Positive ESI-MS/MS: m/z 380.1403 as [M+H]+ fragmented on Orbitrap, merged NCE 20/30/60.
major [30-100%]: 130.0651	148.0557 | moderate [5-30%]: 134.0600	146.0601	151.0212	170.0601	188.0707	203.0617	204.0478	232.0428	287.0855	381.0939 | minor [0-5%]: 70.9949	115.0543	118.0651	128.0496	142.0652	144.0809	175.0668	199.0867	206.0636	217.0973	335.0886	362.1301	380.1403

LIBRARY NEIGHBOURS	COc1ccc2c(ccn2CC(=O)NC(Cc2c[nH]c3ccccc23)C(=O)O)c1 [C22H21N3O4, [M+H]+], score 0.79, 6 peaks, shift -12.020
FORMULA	C21H18FN3O3
GROUPS	carboxylic acid, amide, benzene ring, indole, aryl fluoride
SMILES	O=C(Cn1ccc2ccc(F)cc21)NC(Cc1c[nH]c2ccccc12)C(=O)O
